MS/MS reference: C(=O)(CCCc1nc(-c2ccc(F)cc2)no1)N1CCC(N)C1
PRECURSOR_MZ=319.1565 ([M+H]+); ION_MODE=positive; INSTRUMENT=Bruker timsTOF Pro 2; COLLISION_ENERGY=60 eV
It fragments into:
# Strong, 30-100%
95.030 109.077 137.052
# Medium, 5-30%
70.066 75.023 81.045 85.040 86.060 87.092 98.061 127.087 135.036 138.093 148.020 155.119 163.031
